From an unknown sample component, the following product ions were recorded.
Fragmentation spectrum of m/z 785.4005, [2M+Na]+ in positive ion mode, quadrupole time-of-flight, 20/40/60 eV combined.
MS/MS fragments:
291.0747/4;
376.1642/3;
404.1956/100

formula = C22H27N3O3
smiles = CN(C(=O)c1ccccc1NC(=O)c1coc(C2CCC2)n1)C1CCCCC1
